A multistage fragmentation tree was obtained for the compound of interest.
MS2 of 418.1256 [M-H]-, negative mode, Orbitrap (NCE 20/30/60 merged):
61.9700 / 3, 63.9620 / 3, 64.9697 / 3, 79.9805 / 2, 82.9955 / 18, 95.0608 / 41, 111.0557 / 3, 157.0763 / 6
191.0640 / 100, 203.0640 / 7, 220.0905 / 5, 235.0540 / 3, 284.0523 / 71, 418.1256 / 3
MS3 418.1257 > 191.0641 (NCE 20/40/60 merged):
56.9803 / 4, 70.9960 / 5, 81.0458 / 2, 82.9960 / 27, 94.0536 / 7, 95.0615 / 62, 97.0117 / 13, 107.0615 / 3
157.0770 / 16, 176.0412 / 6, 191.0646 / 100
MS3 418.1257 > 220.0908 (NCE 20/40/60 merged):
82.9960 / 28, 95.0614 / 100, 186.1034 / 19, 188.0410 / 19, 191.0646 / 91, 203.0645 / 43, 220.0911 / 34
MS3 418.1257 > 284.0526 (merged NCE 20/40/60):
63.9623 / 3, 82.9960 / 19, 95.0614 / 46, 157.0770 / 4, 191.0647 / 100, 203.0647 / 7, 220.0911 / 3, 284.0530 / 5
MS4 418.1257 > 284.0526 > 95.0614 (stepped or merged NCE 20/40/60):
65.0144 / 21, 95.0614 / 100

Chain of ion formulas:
C20H24N3O3S2- -(C10H13NO3S)-> C10H11N2S-
C20H24N3O3S2- -(C9H10O3S)-> C11H14N3S-
C20H24N3O3S2- -(C9H10O)-> C11H14N3O2S2- -(C6H7NO2S2)-> C5H7N2-
{"formula": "C20H25N3O3S2", "smiles": "COc1ccc(CCS(=O)(=O)NCC(c2ccsc2)n2nc(C)cc2C)cc1"}
